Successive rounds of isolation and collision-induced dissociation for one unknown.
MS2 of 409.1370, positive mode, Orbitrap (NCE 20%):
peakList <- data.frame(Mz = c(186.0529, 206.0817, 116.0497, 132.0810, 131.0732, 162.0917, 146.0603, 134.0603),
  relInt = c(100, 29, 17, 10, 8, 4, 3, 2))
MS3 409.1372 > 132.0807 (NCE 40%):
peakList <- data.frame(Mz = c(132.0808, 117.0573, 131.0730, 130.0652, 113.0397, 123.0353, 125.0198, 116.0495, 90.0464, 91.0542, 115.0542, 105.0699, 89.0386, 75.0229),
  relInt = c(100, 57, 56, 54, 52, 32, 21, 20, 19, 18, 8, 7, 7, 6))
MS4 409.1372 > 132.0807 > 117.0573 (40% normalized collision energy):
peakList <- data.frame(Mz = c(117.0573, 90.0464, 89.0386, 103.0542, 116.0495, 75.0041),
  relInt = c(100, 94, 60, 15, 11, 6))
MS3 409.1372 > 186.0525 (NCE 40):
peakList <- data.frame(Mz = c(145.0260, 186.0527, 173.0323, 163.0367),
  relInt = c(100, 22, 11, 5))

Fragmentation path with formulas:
C20H20F3N2O4+ -(C11H10F3NO4)-> C9H10N+ -(CH3)-> C8H7N+
C20H20F3N2O4+ -(C11H13NO4)-> C9H7F3N+
ADDUCT: [M+H]+
FORMULA: C20H19F3N2O4
CLASS: Benzene and substituted derivatives / Trifluoromethylbenzenes
SMILES: FC(F)(F)c1cccc(C(C)=NOCc2ccccc2C(=NOC)C(=O)OC)c1
NAME: Trifloxystrobin
